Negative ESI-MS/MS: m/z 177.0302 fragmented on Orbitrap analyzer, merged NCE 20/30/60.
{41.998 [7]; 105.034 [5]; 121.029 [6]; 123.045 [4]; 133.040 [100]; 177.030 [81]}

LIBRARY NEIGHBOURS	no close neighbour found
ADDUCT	[M-H]-
NEUTRAL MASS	178.0378
FORMULA	C8H6N2O3
DIAGNOSTIC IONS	41.998 = cyanate
SMILES	O=C(O)c1ccc2[nH][nH]c(=O)c2c1
